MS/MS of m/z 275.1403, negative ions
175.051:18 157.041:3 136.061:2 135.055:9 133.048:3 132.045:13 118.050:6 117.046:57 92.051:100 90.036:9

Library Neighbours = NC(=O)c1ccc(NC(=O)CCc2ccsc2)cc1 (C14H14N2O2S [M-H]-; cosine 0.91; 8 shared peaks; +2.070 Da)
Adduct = [M-H]-
Candidate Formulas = C15H20N2O3 (+0.7 ppm), C13H22F2N2S (+1.4 ppm), C10H20F4N2O2 (+5.4 ppm), C8H17FN8O2 (+6.3 ppm); 14 CHNOPSFCl formulas within 10 ppm
Formula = C15H20N2O3
Precursor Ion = C15H19N2O3-
Fragments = 175.051 C9H7N2O2-, 117.046 C7H5N2-, 92.051 C6H6N-
Smiles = NC(=O)c1ccc(NC(=O)CCC2CCCCO2)cc1
Instrument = Bruker timsTOF Pro 2
Collision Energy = 60 eV
Ccs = 172.9
